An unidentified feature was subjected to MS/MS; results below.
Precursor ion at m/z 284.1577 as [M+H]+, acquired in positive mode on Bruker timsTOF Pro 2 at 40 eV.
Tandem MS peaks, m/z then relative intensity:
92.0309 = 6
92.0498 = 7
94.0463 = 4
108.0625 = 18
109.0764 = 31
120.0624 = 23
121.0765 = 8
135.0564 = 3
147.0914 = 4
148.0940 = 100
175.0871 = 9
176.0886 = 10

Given [M+H]+, one obtains M = 284.1577 - 1.0073 = 283.1504 Da.
At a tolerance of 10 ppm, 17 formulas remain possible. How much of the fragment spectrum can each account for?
C9H17N9O2 -0.3 ppm, 77%
C14H19F2N3O +2.8 ppm, 100%
C7H16F3N9 +8.3 ppm, 92%
C14H19F2N3O accounts for m/z 135.0564 as C7H7N2O+, something the runner-up C7H16F3N9 cannot do.
With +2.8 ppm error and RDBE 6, C14H19F2N3O fits the fragments better than the alternatives.
Main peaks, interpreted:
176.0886 C8H12F2NO+, loss of C6H8N2
148.0940 C7H12F2N+, loss of C7H8N2O
120.0624 C5H8F2N+, loss of C9H12N2O
109.0764 C6H9N2+, loss of C8H11F2NO
108.0625 C4H8F2N+, loss of C10H12N2O
Fragment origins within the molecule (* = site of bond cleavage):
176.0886 *C(=O)C1CCCN(CC(F)F)C1
148.0940 *C1CCCN(CC(F)F)C1
109.0764 *Nc1ccc(C)cn1
Hit: 1-(2,2-difluoroethyl)-N-(5-methylpyridin-2-yl)piperidine-3-carboxamide, C14H19F2N3O, C(C(F)F)N1CCCC(C(=O)Nc2ccc(C)cn2)C1
